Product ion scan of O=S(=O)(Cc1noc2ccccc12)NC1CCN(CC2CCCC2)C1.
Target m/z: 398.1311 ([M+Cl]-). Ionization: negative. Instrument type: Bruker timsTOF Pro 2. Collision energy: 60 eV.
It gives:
106.042(12); 118.030(100) = C7H4NO-; 134.062(6) = C8H8NO-
